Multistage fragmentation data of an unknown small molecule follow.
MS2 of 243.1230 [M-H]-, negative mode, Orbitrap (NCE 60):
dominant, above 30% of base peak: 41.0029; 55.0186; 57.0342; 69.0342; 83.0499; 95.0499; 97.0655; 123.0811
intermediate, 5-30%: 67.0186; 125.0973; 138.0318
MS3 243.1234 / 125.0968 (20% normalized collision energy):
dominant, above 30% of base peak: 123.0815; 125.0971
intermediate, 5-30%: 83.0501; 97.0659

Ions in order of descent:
C12H19O5-, minus C4H6O4 gives C8H13O-
Give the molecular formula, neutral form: C12H20O5. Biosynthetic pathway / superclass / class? Fatty acids; Fatty Acids and Conjugates; Hydroxy fatty acids. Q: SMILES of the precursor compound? C=C(C(=O)O)C(CCCCC(C)O)C(=O)OC. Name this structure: 8-hydroxy-3-methoxycarbonyl-2-methylidenenonanoic acid. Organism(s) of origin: Apiospora montagnei.
